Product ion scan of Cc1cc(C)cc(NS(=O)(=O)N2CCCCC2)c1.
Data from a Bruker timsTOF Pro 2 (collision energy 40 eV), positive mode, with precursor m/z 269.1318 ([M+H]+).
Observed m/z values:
(77.0391) 0.52
(80.0502) 0.02
(84.0812) 0.20
(91.0546) 0.44
(93.0704) 0.84
(103.0543) 0.06
(105.0574) 0.03
(106.0656) 0.07
(107.0732) 0.06
(119.0732) 0.02
(120.0813) 1.00
